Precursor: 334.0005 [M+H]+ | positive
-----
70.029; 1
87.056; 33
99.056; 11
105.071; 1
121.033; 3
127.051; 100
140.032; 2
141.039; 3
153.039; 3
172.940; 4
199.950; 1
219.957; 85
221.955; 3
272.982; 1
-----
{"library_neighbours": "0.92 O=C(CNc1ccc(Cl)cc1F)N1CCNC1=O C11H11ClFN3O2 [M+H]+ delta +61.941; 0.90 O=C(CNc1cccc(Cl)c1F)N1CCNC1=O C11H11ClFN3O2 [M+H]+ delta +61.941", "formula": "C11H10BrF2N3O2", "precursor_ion": "C11H11BrF2N3O2+", "fragments": "219.957 C7H5BrF2N+; 127.051 C5H7N2O2+; 87.056 C3H7N2O+", "name": "1-{2-[(5-bromo-2,4-difluorophenyl)amino]acetyl}imidazolidin-2-one", "smiles": "c1c(F)c(Br)cc(NCC(=O)N2CCNC2=O)c1F", "instrument": "Bruker timsTOF Pro 2", "collision_energy": "40 eV", "ccs": "162.4"}
